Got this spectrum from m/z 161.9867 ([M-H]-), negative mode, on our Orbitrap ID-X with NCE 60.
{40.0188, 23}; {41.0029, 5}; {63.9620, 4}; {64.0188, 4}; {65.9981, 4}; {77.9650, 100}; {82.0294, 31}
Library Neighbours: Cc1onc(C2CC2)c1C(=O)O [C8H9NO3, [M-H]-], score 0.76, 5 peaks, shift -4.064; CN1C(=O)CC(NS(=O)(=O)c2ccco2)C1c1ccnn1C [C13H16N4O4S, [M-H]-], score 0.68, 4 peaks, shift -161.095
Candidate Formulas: C4H5NO4S (+0.3 ppm), C7H2ClN3 (+1.5 ppm)
Formula: C4H5NO4S
Fragments: 82.0294 C4H4NO-; 77.9650 NO2S-; 65.9981 C3NO-; 64.0188 C4H2N-; 63.9620 O2S-; 41.0029 C2HO-; 40.0188 C2H2N-
Name: Acesulfame
Smiles: CC1=CC(=O)NS(=O)(=O)O1
